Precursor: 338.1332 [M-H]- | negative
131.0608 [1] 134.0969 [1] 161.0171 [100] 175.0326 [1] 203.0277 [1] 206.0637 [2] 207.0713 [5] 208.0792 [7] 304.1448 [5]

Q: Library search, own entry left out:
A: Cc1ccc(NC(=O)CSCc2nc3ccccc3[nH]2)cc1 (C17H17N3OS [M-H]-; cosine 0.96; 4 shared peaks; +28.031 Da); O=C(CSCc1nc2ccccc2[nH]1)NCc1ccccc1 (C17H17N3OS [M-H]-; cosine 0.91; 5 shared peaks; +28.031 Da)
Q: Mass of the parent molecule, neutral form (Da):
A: 339.1405
Q: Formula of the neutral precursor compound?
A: C19H21N3OS
Q: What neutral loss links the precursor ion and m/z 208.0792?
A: C8H6N2
Q: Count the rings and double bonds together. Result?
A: 11
Q: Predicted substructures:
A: amide, thioether, benzene ring, imidazole
Q: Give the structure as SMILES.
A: Cc1cc(C)c(NC(=O)CSCc2nc3ccccc3[nH]2)c(C)c1
Q: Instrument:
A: Orbitrap ID-X
Q: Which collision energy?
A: NCE 30
